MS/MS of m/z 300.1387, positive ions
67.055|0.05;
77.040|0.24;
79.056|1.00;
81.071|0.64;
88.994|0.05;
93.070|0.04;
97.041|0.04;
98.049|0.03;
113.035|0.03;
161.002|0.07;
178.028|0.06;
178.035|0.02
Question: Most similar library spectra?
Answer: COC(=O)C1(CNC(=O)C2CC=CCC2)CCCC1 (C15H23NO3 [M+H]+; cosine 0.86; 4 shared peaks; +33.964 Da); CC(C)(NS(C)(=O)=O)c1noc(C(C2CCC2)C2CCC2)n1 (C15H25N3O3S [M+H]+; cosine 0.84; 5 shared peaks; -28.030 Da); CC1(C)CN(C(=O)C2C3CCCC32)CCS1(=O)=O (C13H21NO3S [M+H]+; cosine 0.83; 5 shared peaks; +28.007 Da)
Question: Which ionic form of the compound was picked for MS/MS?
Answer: [M+H]+
Question: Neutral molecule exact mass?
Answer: 299.1304
Question: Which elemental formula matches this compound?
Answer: C13H21N3O3S
Question: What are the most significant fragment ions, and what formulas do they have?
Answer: 178.028 C4H8N3O3S+, 161.002 C4H5N2O3S+, 81.071 C6H9+, 79.056 C6H7+, 77.040 C6H5+
Question: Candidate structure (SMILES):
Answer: Cc1onc(N)c1S(=O)(=O)NC(C1CCC1)C1CCC1
Question: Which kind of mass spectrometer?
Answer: Bruker timsTOF Pro 2
Question: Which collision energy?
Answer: 60 eV
Question: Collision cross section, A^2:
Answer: 169.8
